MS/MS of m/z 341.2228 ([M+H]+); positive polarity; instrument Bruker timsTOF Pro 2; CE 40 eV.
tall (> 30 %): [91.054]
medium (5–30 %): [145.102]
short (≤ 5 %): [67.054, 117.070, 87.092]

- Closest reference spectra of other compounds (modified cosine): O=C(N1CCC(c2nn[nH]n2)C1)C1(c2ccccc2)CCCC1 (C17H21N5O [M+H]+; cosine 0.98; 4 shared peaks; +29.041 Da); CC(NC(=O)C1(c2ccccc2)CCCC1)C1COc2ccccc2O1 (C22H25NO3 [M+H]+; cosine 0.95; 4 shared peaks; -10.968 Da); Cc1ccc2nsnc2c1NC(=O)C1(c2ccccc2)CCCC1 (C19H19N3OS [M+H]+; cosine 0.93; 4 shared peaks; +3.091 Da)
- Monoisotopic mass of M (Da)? 340.2151
- Assigned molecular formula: C21H28N2O2
- Groups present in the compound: amide, benzene ring, piperazine
- Identify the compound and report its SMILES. O=C(C1CCC1)N1CCN(C(=O)C2(Cc3ccccc3)CCC2)CC1
